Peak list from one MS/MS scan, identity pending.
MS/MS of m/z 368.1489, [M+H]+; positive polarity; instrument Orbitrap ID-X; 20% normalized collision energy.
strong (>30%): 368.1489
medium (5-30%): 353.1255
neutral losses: CH3 (a methyl radical) to 353.1255
formula: C21H21NO5
name: Oxypalmatine
smiles: COc1cc2c(cc1OC)-c1cc3ccc(OC)c(OC)c3c(=O)n1CC2
